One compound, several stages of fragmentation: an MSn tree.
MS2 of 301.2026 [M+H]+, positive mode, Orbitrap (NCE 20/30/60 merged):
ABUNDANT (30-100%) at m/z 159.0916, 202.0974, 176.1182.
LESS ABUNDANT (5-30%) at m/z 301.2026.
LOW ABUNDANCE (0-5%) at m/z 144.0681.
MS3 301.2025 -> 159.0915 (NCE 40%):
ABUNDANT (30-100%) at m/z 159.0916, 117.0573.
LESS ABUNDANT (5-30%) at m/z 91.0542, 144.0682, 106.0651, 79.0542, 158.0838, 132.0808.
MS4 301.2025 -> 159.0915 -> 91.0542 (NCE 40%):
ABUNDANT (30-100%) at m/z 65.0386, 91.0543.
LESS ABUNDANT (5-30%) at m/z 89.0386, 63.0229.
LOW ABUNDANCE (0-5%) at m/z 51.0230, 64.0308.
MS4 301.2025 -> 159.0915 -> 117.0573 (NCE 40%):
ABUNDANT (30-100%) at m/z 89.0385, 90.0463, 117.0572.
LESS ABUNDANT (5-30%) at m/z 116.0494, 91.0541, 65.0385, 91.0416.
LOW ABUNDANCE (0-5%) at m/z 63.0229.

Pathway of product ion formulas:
C17H25N4O+ -(C7H14N2O)-> C10H11N2+ -(C2H4N)-> C8H7N+
What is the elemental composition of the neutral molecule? C17H24N4O. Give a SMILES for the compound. N(CC1CCCC1)C(=O)NCc1nc2cc(C)ccc2n1C.
